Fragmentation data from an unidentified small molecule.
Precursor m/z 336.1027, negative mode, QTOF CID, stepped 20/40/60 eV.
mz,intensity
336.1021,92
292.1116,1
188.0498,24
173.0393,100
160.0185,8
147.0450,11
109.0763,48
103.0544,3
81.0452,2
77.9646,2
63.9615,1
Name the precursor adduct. [M-H]-
Composition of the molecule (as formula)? C15H19N3O4S
Detected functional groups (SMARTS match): carboxylic acid; sulfonamide; benzene ring; imidazole
Annotation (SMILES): CCn1cc(S(=O)(=O)NC(Cc2ccccc2)C(=O)O)nc1C
